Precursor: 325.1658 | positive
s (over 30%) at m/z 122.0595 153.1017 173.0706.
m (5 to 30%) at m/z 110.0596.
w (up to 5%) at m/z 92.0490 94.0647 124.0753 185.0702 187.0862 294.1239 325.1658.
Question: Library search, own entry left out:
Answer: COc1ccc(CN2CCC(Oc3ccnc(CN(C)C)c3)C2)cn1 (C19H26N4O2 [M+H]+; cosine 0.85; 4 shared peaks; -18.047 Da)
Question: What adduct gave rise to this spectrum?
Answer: [M+H]+
Question: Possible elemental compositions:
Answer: C10H21F5N4O2 (+0.2 ppm), C18H20N4O2 (-0.3 ppm), C15H21FN4O3 (-3.8 ppm); 18 CHNOPSFCl formulas within 5 ppm
Question: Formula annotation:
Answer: C18H20N4O2
Question: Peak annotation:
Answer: 294.1239 C17H16N3O2+, 173.0706 C10H9N2O+, 153.1017 C8H13N2O+, 122.0595 C7H8NO+, 110.0596 C6H8NO+
Question: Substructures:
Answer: amide, methoxy, benzene ring, pyridine, imidazole
Question: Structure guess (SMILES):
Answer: COc1ncccc1CN(C)C(=O)CCc1nc2ccccc2[nH]1
Question: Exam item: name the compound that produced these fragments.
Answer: 3-(1H-1,3-BENZODIAZOL-2-YL)-N-[(2-METHOXYPYRIDIN-3-YL)METHYL]-N-METHYLPROPANAMIDE
Question: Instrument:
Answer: Orbitrap ID-X
Question: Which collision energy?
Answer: NCE 30
